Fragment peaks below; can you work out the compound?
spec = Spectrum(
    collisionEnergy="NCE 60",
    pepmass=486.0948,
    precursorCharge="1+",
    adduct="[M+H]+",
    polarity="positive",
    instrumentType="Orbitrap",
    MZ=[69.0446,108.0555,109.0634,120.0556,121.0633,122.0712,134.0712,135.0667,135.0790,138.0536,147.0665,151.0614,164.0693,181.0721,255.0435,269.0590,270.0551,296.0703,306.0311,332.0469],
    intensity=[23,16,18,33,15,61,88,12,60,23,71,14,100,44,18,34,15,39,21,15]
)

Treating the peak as [M+H]+ leaves a neutral of 486.0948 - 1.0073 = 485.0875 Da.
207 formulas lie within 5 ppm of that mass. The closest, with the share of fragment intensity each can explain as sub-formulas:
C15H16FN9O7S -0.5 ppm, 100%
C26H11N7O4 +0.6 ppm, 100%
C20H17Cl2N9O2 -1.4 ppm, 100%
Equally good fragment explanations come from C20H17Cl2N9O2 and C26H11N7O4. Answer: C20H17Cl2N9O2, with -1.4 ppm error and RDBE 16.
Breaking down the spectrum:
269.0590 C14H10ClN4+, loss of C6H8ClN5O2
181.0721 C7H9N4O2+, loss of C13H9Cl2N5
147.0665 C7H7N4+, loss of C13H11Cl2N5O2
135.0790 C7H9N3+, loss of C13H9Cl2N6O2
134.0712 C7H8N3+, loss of C13H10Cl2N6O2
122.0712 C6H8N3+, loss of C14H10Cl2N6O2
120.0556 C6H6N3+, loss of C14H12Cl2N6O2
Substructure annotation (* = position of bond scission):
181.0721 *CCNc1ccc([N+](=O)[O-])c(N)n1
135.0790 *CCNc1ccc(*)c(N)n1
134.0712 *CCNc1ccc(*)c(N)n1
122.0712 *CNc1ccc(*)c(N)n1
Which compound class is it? Organoheterocyclic compounds > Diazines > Pyrimidines and pyrimidine derivatives
ID: Nc1nc(NCCNc2ncc(-n3ccnc3)c(-c3ccc(Cl)cc3Cl)n2)ccc1[N+](=O)[O-]  FORMULA: C20H17Cl2N9O2
